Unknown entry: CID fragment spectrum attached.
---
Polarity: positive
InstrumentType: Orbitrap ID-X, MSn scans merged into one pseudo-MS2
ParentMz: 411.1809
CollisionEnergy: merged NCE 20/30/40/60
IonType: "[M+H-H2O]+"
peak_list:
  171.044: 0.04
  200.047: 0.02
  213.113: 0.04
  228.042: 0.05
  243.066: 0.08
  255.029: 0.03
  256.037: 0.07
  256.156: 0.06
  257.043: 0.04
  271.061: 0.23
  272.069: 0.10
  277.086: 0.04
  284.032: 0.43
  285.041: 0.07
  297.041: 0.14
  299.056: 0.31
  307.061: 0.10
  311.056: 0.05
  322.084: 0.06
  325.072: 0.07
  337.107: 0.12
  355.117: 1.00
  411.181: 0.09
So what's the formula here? C24H28O7
Which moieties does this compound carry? phenol; alcohol; methoxy; benzene ring; prenyl
Annotated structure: COc1c(O)cc2oc3cc(O)c(CC=C(C)C)c(O)c3c(=O)c2c1CCC(C)(C)O
Name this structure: Garcinone d
Source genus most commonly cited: Garcinia
